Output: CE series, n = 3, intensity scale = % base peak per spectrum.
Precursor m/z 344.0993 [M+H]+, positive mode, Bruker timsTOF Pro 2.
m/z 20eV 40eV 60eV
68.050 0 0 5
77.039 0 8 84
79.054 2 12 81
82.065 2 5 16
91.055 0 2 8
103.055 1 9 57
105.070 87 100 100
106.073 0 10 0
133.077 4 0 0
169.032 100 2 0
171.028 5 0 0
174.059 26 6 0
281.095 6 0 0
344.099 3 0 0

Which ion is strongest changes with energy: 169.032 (C8H9O2S+) at the low end, 105.070 (C8H9+) at the high end.
Formula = C15H21NO4S2
Smiles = S1(=O)(=O)CCC(N(C2CC2)S(=O)(=O)c2ccc(C)cc2C)C1
Name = N-cyclopropyl-N-(1,1-dioxo-1lambda6-thiolan-3-yl)-2,4-dimethylbenzene-1-sulfonamide
